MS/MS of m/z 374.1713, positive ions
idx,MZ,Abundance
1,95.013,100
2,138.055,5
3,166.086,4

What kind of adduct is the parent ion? [M+H]+. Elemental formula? C19H23N3O5. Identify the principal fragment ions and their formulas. 166.086 C9H12NO2+, 138.055 C7H8NO2+, 95.013 C5H3O2+. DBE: 10. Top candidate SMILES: CC(C)C(NC(=O)c1ccco1)C(=O)N1CCN(C(=O)c2ccco2)CC1. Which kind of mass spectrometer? Bruker timsTOF Pro 2. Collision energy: 60 eV. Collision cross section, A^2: 181.6.
